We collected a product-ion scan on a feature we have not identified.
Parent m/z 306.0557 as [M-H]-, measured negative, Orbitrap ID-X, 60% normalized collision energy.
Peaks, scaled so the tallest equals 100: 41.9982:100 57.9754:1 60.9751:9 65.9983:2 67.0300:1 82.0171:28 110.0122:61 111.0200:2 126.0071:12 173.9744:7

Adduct [M-H]- -> M = 306.0557 + 1.0073 = 307.0630 Da
Within 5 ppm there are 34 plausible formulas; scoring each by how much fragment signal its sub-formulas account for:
C13H13N3O4S +1.0 ppm, 100%
C10H14FN3O5S -2.7 ppm, 100%
C8H8F3N7O3 -3.6 ppm, 92%
C10H11F2N3O6 +4.5 ppm, 92%
Candidate C13H13N3O4S preferred (+1.0 ppm, RDBE 9); candidates such as C10H14FN3O5S achieve the same coverage only with more heteroatom kinds.
Consistent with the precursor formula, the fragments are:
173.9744 C4H2N2O4S-, loss of C9H10N
110.0122 C4H2N2O2-, loss of C9H10NO2S
82.0171 C3H2N2O-, loss of C10H10NO3S
41.9982 CNO-, loss of C12H12N2O3S; cyanate
Proposed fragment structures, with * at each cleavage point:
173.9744 *S(=O)(=O)c1c[nH]c(=O)[nH]c1=O
110.0122 *c1c[nH]c(=O)[nH]c1=O
The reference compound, O=c1[nH]cc(S(=O)(=O)N2CCc3ccccc3C2)c(=O)[nH]1, has the formula C13H13N3O4S.
